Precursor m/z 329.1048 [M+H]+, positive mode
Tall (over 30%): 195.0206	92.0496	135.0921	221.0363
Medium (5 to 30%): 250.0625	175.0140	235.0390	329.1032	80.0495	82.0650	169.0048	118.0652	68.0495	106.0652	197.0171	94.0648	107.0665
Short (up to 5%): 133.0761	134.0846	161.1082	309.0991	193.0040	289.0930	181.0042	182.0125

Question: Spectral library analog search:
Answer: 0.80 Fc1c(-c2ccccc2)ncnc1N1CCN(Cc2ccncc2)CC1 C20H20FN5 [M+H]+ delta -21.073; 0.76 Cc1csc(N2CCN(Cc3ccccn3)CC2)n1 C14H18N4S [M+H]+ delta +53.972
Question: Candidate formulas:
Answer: C14H15F3N4S (+1.7 ppm), C13H14F2N4O4 (-2.4 ppm), C11H16N6O4S (+6.6 ppm); 71 CHNOPSFCl formulas within 10 ppm
Question: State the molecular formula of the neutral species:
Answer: C14H15F3N4S
Question: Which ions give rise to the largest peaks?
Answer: 250.0625 C9H11F3N3S+, 221.0363 C8H8F3N2S+, 195.0206 C6H6F3N2S+, 175.0140 C6H5F2N2S+, 135.0921 C8H11N2+, 92.0496 C6H6N+, 82.0650 C5H8N+, 80.0495 C5H6N+
Question: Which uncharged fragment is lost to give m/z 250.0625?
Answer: C5H5N
Question: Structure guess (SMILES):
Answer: n1ccccc1CN1CCN(c2nc(C(F)(F)F)cs2)CC1
Question: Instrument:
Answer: Bruker timsTOF Pro 2
Question: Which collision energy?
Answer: 40 eV
Question: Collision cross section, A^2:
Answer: 173.2
